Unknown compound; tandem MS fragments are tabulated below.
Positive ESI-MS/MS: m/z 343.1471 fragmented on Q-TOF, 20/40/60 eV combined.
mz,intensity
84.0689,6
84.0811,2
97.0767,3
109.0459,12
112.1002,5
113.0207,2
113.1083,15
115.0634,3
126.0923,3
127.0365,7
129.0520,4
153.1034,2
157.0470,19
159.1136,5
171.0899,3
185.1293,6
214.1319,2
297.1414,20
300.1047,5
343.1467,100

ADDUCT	[M+H]+
FORMULA	C16H20F2N2O4
SMILES	CC(Oc1cccc(F)c1F)C(=O)N1CCN(C(C)C(=O)O)CC1
